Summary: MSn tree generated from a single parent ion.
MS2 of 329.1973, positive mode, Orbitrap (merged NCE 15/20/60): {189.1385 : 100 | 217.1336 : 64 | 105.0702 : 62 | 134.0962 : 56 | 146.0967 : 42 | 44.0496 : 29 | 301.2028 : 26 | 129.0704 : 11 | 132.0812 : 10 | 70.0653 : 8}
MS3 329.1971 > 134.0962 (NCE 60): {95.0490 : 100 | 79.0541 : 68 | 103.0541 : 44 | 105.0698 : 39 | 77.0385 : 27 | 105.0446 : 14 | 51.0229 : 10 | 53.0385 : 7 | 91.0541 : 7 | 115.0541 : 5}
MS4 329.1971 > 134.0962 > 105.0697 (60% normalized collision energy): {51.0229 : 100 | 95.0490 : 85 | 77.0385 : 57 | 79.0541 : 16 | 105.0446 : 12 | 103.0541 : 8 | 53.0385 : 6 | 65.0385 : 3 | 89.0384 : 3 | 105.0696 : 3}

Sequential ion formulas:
C18H25N4O2+ -(C9H13N3O2)-> C9H12N+ -(CH3N)-> C8H9+
Q: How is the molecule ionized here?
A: [M+H]+
Q: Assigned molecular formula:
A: C18H24N4O2
Q: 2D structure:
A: CC(C)c1noc(CN2CCCNC(=O)C2Cc2ccccc2)n1
